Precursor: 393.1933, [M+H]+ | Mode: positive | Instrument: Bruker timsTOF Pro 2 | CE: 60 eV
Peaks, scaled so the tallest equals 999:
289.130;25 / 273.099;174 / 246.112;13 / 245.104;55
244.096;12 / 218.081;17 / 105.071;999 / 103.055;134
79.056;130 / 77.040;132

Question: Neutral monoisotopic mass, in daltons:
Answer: 392.1848
Question: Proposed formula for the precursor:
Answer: C22H25N4O3+
Question: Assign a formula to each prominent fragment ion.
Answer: 273.099 C13H13N4O3+; 105.071 C8H9+; 103.055 C8H7+
Question: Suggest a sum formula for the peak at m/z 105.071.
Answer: C8H9+
Question: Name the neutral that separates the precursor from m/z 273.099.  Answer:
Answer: C9H12
Question: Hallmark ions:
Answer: 77.040 = phenyl
Question: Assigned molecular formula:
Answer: C22H24N4O3
Question: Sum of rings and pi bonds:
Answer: 13
Question: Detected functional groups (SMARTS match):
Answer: methoxy, benzene ring, pyrimidine
Question: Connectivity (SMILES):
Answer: CCCc1nc2c3cc(OC)c(OC)cc3n(Cc3ccc(C)cc3)c(=O)n2n1
